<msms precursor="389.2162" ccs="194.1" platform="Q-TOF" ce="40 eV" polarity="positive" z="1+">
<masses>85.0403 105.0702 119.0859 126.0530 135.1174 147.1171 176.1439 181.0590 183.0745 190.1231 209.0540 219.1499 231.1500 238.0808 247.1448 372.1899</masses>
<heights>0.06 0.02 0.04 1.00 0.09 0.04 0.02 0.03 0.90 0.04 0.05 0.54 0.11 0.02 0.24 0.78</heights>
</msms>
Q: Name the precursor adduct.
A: [M+H]+
Q: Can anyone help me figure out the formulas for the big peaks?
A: 372.1899 C18H25F3N3O2+; 183.0745 C6H10F3N2O+; 126.0530 C4H7F3N+
Q: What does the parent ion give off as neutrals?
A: H3N (ammonia) to 372.1899
Q: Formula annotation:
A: C18H27F3N4O2
Q: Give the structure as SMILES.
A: C12CC3CC(C1)C(N)(CNC(=O)N1CC(=O)N(CCC(F)(F)F)C1)C(C3)C2
